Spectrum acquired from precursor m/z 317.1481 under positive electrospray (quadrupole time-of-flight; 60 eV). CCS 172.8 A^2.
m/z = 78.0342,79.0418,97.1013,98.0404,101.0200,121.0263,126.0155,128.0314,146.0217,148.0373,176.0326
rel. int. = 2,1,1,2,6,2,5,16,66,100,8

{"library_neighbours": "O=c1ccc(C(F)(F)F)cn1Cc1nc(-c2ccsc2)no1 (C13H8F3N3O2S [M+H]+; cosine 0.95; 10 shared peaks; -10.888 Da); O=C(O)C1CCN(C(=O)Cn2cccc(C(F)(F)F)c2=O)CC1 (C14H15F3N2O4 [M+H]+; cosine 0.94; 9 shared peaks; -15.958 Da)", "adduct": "[M+H]+", "formula": "C15H19F3N2O2", "fragments": "176.0326 C7H5F3NO+, 148.0373 C6H5F3N+, 146.0217 C6H3F3N+, 126.0155 C6H2F2N+", "groups": "amide, pyridine, trifluoromethyl", "smiles": "CC1CCCCC1NC(=O)Cn1cccc(C(F)(F)F)c1=O"}
